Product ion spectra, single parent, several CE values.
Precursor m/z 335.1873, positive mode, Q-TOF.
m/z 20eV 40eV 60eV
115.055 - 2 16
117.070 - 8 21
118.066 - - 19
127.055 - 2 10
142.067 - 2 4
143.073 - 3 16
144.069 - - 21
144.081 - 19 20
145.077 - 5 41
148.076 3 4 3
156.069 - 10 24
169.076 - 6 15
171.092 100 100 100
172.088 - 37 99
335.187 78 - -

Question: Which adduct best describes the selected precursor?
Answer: [M+H]+
Question: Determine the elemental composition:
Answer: C20H22N4O
Question: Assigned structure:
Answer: CC(=O)Nc1cccc(CNC(C)c2ccc(-n3ccnc3)cc2)c1
